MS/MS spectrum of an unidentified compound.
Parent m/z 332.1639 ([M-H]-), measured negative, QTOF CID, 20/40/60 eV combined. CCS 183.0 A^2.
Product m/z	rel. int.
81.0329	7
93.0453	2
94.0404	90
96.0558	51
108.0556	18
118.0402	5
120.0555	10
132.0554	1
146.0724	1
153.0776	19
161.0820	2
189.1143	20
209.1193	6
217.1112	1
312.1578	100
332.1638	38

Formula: C15H20FN7O
Groups: urea; pyrrolidine; pyrazole
Smiles: CN(CC1CC(F)CN1c1cccnn1)C(=O)Nc1ccnn1C
Name: 3-{[(2S,4S)-4-fluoro-1-(pyridazin-3-yl)pyrrolidin-2-yl]methyl}-3-methyl-1-(1-methyl-1H-pyrazol-5-yl)urea
